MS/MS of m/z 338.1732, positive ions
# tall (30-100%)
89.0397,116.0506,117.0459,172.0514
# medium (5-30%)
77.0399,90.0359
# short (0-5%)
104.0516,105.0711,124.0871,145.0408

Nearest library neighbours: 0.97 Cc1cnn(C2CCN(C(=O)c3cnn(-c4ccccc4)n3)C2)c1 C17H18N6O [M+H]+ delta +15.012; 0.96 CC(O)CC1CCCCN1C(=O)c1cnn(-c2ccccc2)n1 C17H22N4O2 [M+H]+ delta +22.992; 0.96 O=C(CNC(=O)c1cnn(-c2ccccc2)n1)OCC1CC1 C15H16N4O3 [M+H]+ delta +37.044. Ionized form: [M+H]+. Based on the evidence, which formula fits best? C17H19N7O. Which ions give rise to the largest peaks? 172.0514 C9H6N3O+, 117.0459 C7H5N2+, 77.0399 C6H5+. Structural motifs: amide, benzene ring. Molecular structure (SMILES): c1cccc(-n2ncc(C(=O)N3CCn4c(nnc4C(C)C)C3)n2)c1. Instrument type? Bruker timsTOF Pro 2. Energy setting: 60 eV. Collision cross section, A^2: 187.2.
